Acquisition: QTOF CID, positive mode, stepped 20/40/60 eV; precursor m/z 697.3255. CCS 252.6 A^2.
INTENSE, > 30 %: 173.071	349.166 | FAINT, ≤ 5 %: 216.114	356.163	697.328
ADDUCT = [2M+H]+
FORMULA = C20H20N4O2
FRAGMENTS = 349.166 C20H21N4O2+; 173.071 C10H9N2O+
SMILES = Cc1nc2cc(C(=O)NC3CCN(c4ccccc4)C3=O)ccc2n1C
